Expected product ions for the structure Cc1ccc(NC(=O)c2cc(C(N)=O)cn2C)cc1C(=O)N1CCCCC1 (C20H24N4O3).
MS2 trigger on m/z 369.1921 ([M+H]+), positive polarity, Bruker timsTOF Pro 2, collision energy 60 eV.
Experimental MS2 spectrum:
1) 80.050 [4%]
2) 108.045 [8%]
3) 132.045 [11%]
4) 136.040 [100%]
5) 144.082 [4%]
6) 151.051 [11%]
7) 160.041 [15%]
8) 198.080 [11%]
9) 213.103 [8%]
10) 241.098 [8%]
11) 245.129 [6%]
12) 269.093 [9%]
